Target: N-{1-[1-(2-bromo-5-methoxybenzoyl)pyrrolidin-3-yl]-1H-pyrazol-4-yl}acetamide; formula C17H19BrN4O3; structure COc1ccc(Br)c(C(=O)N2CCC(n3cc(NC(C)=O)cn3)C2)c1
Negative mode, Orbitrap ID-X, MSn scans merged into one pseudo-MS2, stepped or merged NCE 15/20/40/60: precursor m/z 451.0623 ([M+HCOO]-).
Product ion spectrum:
(44.998, 100%)  (78.918, 55%)(Br-)  (108.020, 6%)(C4H2N3O-)  (123.043, 4%)(C5H5N3O-)  (124.051, 8%)(C5H6N3O-)  (138.066, 4%)(C6H8N3O-)  (186.055, 3%)  (304.955, 6%)  (405.057, 76%)
